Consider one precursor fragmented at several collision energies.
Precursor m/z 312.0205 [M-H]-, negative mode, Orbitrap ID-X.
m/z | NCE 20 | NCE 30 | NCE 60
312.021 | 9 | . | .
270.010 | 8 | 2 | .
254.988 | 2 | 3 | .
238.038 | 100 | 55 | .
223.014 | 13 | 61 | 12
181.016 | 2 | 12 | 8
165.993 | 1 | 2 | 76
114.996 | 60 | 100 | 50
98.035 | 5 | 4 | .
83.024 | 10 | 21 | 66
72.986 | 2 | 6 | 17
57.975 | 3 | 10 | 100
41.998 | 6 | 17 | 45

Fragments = 83.024 C3H3N2O-, 72.986 CHN2S-, 57.975 CNS-, 41.998 CNO-
Formula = C12H12ClN3O3S
Smiles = COc1ccc(NC(=O)CSc2nnc(C)o2)cc1Cl
